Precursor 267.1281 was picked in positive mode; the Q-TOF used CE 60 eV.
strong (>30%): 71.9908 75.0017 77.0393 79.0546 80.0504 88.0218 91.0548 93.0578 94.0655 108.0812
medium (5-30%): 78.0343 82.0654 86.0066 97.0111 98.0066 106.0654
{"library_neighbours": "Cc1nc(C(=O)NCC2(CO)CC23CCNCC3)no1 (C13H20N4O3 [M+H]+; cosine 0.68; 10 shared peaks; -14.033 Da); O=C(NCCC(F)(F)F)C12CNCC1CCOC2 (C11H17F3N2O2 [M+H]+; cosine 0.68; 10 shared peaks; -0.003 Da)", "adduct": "[M+H]+", "formula": "C12H18N4OS", "fragments": "94.0655 C6H8N+, 80.0504 C5H6N+, 77.0393 C6H5+", "name": "6-cyclopropyl-5-[(3-ethyl-1,2,4-thiadiazol-5-yl)amino]piperidin-2-one", "smiles": "C1CC(Nc2nc(CC)ns2)C(C2CC2)NC1=O"}
